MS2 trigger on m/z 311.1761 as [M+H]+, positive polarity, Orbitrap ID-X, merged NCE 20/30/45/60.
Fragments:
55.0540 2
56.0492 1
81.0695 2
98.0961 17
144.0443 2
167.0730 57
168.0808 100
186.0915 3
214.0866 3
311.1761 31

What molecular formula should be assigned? C19H22N2O2
What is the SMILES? CC1CCC(O)CN1C(=O)c1nc2ccccc2cc1C1CC1
